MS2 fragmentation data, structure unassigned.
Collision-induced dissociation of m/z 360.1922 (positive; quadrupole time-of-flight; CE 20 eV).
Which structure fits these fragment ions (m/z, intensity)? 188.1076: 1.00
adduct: [M+H]+
neutral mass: 359.1845
precursor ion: C19H26N3O4+
fragments: 188.1076 C12H14NO+
formula: C19H25N3O4
rdbe: 9
groups: amide, lactam, alcohol, benzene ring, pyrrolidine
smiles: CC(=O)N1CC(O)CC1C(=O)NC(C)c1ccc(N2CCCC2=O)cc1
